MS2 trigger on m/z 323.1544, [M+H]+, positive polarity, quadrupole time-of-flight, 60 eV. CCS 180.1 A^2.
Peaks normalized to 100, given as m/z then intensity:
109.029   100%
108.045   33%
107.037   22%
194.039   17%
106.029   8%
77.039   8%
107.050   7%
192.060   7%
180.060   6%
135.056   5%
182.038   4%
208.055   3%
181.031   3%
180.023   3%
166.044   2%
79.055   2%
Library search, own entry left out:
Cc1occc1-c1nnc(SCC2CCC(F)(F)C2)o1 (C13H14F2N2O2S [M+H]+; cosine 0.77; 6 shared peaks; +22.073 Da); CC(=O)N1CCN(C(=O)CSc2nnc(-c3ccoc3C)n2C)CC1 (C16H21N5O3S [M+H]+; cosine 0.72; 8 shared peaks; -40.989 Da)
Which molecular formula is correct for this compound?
C15H22N4O2S
Which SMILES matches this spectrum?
CCn1c(SCC(=O)NC(C)(C)C)nnc1-c1ccoc1C
